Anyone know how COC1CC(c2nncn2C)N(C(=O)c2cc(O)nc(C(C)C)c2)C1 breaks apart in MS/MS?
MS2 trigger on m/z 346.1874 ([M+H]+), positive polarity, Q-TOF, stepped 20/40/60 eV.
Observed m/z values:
77.039 = 28 | 84.056 = 42 |
91.055 = 47 | 93.067 = 73 |
108.081 = 38 | 136.076 = 138 |
164.071 = 441 | 187.087 = 46 |
188.096 = 26 | 189.067 = 25 |
216.090 = 35 | 231.113 = 396 |
247.120 = 113 | 263.140 = 304 |
346.189 = 1000
Collision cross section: 191.7
